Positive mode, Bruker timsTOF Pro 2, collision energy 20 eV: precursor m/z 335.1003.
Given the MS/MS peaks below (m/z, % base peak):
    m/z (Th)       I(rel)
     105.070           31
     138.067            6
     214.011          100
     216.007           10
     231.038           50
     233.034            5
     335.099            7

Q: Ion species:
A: [M+H]+
Q: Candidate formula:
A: C15H18N4OS2
Q: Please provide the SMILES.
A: CC(NC(=O)CSc1nnc(NC2CC2)s1)c1ccccc1
Q: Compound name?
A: 2-{[5-(cyclopropylamino)-1,3,4-thiadiazol-2-yl]sulfanyl}-N-(1-phenylethyl)acetamide
